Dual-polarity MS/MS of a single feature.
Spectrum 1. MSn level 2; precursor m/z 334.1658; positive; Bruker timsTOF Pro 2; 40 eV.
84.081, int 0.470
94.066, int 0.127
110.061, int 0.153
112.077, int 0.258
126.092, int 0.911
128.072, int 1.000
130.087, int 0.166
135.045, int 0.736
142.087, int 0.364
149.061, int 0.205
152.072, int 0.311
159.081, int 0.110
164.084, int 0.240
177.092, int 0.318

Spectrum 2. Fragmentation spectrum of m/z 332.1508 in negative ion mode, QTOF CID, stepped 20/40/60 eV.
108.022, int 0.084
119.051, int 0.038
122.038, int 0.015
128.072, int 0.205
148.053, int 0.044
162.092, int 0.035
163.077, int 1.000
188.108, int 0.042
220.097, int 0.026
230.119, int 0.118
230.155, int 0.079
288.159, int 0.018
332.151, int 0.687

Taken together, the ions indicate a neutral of 333.1585 from 334.1658 as [M+H]+, 333.1581 from 332.1508 as [M-H]-.
Formula: C18H23NO5
Fragments: from the [M-H]- precursor, 230.155 C15H20NO-; 230.119 C14H16NO2-; 163.077 C10H11O2-; 128.072 C6H10NO2-; 108.022 C6H4O2-
Smiles: CC1(C)Cc2cccc(OCC(=O)N3CCCC(C(=O)O)C3)c2O1
